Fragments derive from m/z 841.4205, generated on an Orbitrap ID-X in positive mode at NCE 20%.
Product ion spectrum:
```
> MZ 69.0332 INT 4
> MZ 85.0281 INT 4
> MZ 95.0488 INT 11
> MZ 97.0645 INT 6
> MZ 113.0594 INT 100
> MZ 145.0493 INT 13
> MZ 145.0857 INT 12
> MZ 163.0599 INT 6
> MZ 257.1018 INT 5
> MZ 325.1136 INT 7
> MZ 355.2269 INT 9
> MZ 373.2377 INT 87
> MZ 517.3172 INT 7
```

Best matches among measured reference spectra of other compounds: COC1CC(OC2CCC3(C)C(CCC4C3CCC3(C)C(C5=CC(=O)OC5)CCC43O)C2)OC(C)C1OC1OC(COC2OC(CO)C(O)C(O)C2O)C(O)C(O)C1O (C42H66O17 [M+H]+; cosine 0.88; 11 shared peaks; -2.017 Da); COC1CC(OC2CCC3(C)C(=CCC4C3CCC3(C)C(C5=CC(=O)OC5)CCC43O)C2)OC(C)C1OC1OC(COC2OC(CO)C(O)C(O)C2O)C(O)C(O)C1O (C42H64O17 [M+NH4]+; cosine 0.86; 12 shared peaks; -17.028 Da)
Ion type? [M+H]+
Neutral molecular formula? C42H64O17
Compound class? Organic oxygen compounds > Organooxygen compounds > Carbohydrates and carbohydrate conjugates
Biosynthesis-based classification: Terpenoids; Steroids; Cardenolides
Q: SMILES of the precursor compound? COC1CC(OC2CCC3(C)C(CCC45CCC(C6=CC(=O)OC6)C(C)(CCC43)C5=O)C2)OC(C)C1OC1OC(COC2OC(CO)C(O)C(O)C2O)C(O)C(O)C1O
Family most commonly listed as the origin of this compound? Apocynaceae
